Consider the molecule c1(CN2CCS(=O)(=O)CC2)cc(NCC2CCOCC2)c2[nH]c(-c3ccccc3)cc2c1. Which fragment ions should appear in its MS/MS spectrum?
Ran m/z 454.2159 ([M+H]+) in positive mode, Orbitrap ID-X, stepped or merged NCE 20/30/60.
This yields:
319.180 [100] [C21H23N2O+] 221.107 [36] [C15H13N2+] 206.097 [21] [C15H12N+] 222.115 [13] 69.070 [11] [C5H9+] 67.054 [11] [C5H7+] 97.065 [10] [C6H9O+] 233.108 [7] [C16H13N2+] 99.080 [7] [C6H11O+] 208.112 [6] [C15H14N+] 79.054 [5] [C6H7+] 279.149 [4] [C18H19N2O+] 234.115 [4] 207.104 [3] 81.070 [3] [C6H9+] 194.096 [3] [C14H12N+] 235.123 [3] [C16H15N2+] 219.076 [3] 193.089 [2]
